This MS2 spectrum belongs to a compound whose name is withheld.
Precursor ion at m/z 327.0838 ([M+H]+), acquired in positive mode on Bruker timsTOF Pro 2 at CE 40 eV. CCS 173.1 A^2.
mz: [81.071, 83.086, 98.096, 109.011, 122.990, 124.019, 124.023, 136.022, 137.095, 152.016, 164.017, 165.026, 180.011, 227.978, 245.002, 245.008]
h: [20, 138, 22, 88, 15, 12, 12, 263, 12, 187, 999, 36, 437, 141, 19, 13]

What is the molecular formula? C14H18N2O3S2. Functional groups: sulfonamide, benzene ring, pyrrolidine, thiazole. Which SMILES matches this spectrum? Cn1c(=O)sc2cc(S(=O)(=O)N3CCCC3(C)C)ccc21.
